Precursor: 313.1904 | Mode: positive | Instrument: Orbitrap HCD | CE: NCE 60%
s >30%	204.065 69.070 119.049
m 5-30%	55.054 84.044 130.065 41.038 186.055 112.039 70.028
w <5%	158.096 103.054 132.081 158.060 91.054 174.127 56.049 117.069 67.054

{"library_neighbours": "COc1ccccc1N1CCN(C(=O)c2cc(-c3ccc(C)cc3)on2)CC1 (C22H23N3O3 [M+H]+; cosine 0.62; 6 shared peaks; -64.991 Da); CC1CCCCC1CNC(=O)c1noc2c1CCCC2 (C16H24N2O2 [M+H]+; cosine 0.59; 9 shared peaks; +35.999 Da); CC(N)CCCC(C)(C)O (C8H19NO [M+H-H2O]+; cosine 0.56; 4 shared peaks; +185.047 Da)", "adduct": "[M+H]+", "neutral_mass": "312.1838", "formula": "C19H24N2O2", "fragments": "119.049 C8H7O+; 69.070 C5H9+; 55.054 C4H7+", "smiles": "Cc1ccc(-c2cc(C(=O)N3C(C)CC(C)CC3C)no2)cc1", "name": "2,4,6-trimethyl-1-{[5-(4-methylphenyl)-3-isoxazolyl]carbonyl}piperidine"}
